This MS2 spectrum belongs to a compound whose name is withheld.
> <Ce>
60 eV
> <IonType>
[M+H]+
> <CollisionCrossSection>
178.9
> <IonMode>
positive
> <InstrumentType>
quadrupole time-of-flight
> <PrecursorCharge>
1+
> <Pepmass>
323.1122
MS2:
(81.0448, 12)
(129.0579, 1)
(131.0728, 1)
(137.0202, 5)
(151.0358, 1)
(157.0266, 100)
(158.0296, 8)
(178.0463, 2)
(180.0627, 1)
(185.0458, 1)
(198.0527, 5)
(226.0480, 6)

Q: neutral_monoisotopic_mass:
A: 322.1041
Q: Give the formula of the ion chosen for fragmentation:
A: C15H14F3N4O+
Q: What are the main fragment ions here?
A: 226.0480 C11H7F3NO+; 198.0527 C10H7F3N+; 81.0448 C4H5N2+
Q: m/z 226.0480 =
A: C11H7F3NO+
Q: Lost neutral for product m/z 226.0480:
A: C4H7N3
Q: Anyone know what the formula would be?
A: C15H13F3N4O
Q: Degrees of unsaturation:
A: 10
Q: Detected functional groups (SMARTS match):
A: amide; benzene ring; indole; imidazole; trifluoromethyl
Q: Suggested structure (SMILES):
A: Cn1c(C(=O)NCc2ncc[nH]2)cc2cc(C(F)(F)F)ccc21
